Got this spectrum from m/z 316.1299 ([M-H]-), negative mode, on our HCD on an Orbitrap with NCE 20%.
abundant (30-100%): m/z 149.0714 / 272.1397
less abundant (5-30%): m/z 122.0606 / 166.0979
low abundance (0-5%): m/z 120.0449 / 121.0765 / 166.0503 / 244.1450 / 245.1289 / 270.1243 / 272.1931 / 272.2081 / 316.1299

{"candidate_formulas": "C16H19N3O4 (-1.2 ppm), C11H20ClN7O2 (+1.5 ppm), C8H21ClFN7O3 (-2.1 ppm), C9H19N9O2S (-3.4 ppm); 20 CHNOPSFCl formulas within 5 ppm", "formula": "C16H19N3O4", "fragments": "272.1397 C15H18N3O2-; 149.0714 C8H9N2O-; 122.0606 C7H8NO-", "smiles": "Cc1nn(C)cc1CCC(=O)N1CCc2occc2C1C(=O)O"}
